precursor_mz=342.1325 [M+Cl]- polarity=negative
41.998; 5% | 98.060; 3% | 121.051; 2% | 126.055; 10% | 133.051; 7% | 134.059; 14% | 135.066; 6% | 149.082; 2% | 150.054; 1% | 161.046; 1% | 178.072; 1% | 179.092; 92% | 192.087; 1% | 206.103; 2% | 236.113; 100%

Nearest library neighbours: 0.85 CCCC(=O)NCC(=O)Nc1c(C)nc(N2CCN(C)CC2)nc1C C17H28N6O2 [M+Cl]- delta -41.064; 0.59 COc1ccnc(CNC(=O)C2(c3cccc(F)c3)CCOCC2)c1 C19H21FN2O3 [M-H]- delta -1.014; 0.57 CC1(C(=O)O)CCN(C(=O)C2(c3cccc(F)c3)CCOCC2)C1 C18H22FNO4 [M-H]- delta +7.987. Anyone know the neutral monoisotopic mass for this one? 307.1644. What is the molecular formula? C14H21N5O3. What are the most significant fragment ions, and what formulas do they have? 236.113 C10H14N5O2-; 179.092 C8H11N4O-; 135.066 C6H7N4-; 134.059 C6H6N4-; 133.051 C6H5N4-. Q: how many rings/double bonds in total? 7. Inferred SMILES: CCCC(=O)NCC(=O)Nc1cnc(N2CCOCC2)nc1. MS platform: Orbitrap ID-X. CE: NCE 60%.
